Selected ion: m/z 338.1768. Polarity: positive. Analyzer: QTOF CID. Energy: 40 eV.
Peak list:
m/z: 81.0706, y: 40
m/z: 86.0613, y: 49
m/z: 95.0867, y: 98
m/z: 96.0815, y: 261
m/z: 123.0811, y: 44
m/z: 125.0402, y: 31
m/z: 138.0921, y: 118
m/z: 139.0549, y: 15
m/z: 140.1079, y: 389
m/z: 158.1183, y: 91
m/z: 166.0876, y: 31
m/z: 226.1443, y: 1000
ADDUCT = [M+H]+
FORMULA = C18H24FNO4
PRECURSOR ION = C18H25FNO4+
GROUPS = carboxylic acid, amide, benzene ring, piperidine, aryl fluoride
NAME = 3-{1-[4-(2-fluorophenoxy)butanoyl]piperidin-3-yl}propanoic acid
SMILES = O=C(O)CCC1CCCN(C(=O)CCCOc2ccccc2F)C1
